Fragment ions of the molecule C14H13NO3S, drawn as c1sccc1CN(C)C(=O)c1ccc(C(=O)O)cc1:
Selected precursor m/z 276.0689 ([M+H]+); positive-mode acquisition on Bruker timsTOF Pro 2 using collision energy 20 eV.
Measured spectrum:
peak_mz = 97.0108, 99.0069, 149.0237, 192.0663, 276.0695
Relative intensity = 100, 5, 39, 4, 9
annotation = C5H5S+, -, C8H5O3+, C10H10NO3+, C14H14NO3S+
